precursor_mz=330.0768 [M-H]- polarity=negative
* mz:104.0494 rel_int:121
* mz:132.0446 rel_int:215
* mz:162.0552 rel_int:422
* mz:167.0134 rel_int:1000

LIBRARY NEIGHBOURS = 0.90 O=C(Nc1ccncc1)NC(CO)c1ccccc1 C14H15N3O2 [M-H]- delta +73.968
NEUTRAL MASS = 331.0836
CANDIDATE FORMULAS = C15H14ClN5O2 (+1.4 ppm), C12H15ClFN5O3 (-2.0 ppm), C11H12F3N7S (+4.2 ppm); 74 CHNOPSFCl formulas within 10 ppm
FORMULA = C15H14ClN5O2
SMILES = O=C(Nc1nc2ccc(Cl)cn2n1)NC(CO)c1ccccc1
NAME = 3-{6-chloro-[1,2,4]triazolo[1,5-a]pyridin-2-yl}-1-(2-hydroxy-1-phenylethyl)urea
INSTRUMENT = Bruker timsTOF Pro 2
COLLISION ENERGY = stepped 20/40/60 eV
CCS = 181.2
